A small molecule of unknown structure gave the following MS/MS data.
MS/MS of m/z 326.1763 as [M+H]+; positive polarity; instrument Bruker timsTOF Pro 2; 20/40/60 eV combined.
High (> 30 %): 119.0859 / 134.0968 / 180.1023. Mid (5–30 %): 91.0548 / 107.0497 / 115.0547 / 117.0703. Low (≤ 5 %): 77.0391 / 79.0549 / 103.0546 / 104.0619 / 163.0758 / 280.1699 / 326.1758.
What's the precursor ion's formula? C20H24NO3+. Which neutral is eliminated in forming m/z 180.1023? C10H10O. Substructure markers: 91.0548 = benzyl/tropylium; 77.0391 = phenyl. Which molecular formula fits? C20H23NO3. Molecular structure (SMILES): CCc1ccc(CC(=O)NC(C)(Cc2ccccc2)C(=O)O)cc1.
